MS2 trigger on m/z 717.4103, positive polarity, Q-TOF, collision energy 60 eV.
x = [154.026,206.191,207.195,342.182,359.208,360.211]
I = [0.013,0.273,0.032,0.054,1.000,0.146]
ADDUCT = [2M+H]+
NEUTRAL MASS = 358.2005
FORMULA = C19H26N4O3
SMILES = C1C2CC3CC1C1(CCN(C(=O)c4[nH]c(=O)[nH]c(=O)c4N)CC1)C(C2)C3
